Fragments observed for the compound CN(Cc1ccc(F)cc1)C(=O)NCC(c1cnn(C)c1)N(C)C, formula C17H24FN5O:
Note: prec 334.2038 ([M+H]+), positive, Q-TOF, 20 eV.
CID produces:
strong (>30%): 289.1467 [C15H18FN4O+] 109.0453 [C7H6F+]
medium (5-30%): 232.1252 [C13H15FN3+]
weak (<5%): 334.2042 [C17H25FN5O+] 179.0934 [C8H11N4O+]
